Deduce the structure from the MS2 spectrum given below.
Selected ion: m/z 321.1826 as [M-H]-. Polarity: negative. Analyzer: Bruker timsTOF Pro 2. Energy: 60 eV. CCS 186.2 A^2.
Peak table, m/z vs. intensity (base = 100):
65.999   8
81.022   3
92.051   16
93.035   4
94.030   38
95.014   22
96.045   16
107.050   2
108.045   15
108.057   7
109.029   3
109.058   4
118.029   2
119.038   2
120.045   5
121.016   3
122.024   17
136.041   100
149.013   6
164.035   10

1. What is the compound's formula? C17H26N2O4
2. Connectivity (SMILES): COCCC1CCCCN(C(=O)Cn2c(C)cc(O)cc2=O)C1
3. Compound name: 4-hydroxy-1-{2-[3-(2-methoxyethyl)azepan-1-yl]-2-oxoethyl}-6-methyl-1,2-dihydropyridin-2-one
